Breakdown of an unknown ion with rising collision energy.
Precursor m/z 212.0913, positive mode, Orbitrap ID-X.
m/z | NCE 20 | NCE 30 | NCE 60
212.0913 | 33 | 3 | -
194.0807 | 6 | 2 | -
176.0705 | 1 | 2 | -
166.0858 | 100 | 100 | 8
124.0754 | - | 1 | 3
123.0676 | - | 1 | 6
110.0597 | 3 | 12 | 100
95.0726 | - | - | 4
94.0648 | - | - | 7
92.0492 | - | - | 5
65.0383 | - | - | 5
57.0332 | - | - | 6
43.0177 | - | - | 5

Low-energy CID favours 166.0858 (C9H12NO2+), whereas high-energy CID favours 110.0597 (C6H8NO+).
adduct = [M+H]+
fragments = 166.0858 C9H12NO2+; 110.0597 C6H8NO+
formula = C10H13NO4
smiles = Cc1cccc(=O)n1CC(C)(O)C(=O)O
name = 2-hydroxy-2-methyl-3-(6-methyl-2-oxo-1,2-dihydropyridin-1-yl)propanoic acid
